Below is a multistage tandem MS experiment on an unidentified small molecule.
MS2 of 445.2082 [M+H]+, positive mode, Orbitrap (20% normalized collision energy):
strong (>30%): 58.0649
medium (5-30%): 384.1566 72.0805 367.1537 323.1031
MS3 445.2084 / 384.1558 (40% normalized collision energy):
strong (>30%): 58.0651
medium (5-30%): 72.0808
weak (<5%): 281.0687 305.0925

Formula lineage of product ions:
C22H29N4O6+, minus C2H7NO gives C20H22N3O5+
Q: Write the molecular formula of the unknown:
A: C22H28N4O6
Q: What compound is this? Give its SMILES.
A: C[N+](C)([O-])CCNc1ccc(NCC[N+](C)(C)[O-])c2c1C(=O)c1c(O)ccc(O)c1C2=O
Q: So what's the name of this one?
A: Banoxantrone
